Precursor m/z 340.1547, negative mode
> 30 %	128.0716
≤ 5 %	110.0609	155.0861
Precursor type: [M-H]-. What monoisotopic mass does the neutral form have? 341.1627. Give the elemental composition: C20H23NO4. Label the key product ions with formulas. 128.0716 C6H10NO2-; 110.0609 C6H8NO-. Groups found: carboxylic acid, amide, benzene ring. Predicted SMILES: O=C(O)C(CNC(=O)C1CCCCO1)Cc1ccc2ccccc2c1. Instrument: Bruker timsTOF Pro 2. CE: 40 eV. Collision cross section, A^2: 204.0.
